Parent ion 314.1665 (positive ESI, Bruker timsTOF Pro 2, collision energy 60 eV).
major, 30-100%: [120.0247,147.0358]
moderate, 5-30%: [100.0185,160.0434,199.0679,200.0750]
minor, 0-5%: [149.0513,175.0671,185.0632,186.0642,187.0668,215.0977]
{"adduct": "[M+H]+", "formula": "C18H20FN3O", "smiles": "c1c(F)ccc(N2CCC3C(CCC(=O)N3C3CC3)C2)c1C#N"}
